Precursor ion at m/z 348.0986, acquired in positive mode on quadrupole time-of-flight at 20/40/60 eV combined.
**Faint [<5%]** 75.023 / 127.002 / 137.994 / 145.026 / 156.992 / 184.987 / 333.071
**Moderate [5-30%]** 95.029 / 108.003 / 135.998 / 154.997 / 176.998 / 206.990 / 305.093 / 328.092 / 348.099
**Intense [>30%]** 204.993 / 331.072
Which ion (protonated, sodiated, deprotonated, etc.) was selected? [M+H]+
Molecular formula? C14H16F3N3O2S
Deduced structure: NC(=O)N1CCCN(C(=O)c2ccccc2SC(F)(F)F)CC1
